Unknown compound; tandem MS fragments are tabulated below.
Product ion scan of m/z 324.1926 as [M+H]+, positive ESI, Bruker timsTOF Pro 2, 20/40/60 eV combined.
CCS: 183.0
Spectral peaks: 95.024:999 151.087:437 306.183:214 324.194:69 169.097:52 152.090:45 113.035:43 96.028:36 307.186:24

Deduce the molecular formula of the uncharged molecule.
C16H25N3O4
Structure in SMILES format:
CC(C)(C)n1cc(C(=O)NCC(C(=O)O)C2CCOCC2)cn1
